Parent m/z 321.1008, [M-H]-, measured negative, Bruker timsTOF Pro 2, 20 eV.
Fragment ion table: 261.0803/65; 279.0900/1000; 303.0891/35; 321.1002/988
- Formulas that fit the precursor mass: C16H19ClN2O3 (-1.1 ppm), C15H24Cl2O3 (-6.7 ppm), C11H15N8O2P (+7.8 ppm); 60 CHNOPSFCl formulas within 10 ppm
- Neutral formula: C16H19ClN2O3
- State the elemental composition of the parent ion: C16H18ClN2O3-
- Proposed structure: CC(=O)N1CC(O)CC1C(=O)NC1(c2cccc(Cl)c2)CC1
